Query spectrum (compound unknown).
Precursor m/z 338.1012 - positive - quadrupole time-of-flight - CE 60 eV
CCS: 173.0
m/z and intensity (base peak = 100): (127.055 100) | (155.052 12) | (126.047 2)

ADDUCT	[M+H]+
FORMULA	C17H14F3NO3
SMILES	FC(F)(F)C1(C(=O)O)CCN(C(=O)c2ccc3ccccc3c2)C1
